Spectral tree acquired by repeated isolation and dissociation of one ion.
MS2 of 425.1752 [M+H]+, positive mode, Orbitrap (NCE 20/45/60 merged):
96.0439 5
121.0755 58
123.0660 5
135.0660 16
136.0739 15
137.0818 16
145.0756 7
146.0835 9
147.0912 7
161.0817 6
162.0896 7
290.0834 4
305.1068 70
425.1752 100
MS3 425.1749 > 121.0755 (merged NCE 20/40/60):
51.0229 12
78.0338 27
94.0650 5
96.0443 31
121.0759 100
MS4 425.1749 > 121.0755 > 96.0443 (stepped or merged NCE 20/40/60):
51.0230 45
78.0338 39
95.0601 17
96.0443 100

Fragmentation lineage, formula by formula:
C21H25N6O2S+ -(C14H16N4O2S)-> C7H9N2+
Question: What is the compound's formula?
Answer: C21H24N6O2S
Question: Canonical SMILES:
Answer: N1(c2ccccn2)CCN(c2ncc(S(=O)(=O)c3ccc(CC)cc3)c(N)n2)CC1
Question: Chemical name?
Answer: 5-(4-ETHYLBENZENESULFONYL)-2-[4-(PYRIDIN-2-YL)PIPERAZIN-1-YL]PYRIMIDIN-4-AMINE
